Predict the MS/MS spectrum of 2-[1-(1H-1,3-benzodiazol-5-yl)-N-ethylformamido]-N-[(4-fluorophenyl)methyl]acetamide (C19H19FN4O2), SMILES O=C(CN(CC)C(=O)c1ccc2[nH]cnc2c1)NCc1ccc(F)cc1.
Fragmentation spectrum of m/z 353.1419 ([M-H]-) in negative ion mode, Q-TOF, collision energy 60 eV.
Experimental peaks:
faint (0-5%): 144.0317	172.0626	174.0673	186.0676	200.0469. moderate (5-30%): 115.0301	120.0260	129.0459	130.0539	145.0406	170.0356	184.0515	188.0829	200.0827	249.0713	250.0784. intense (30-100%): 95.0303	116.0382	142.0416	172.0521.
Ion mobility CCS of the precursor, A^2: 183.8
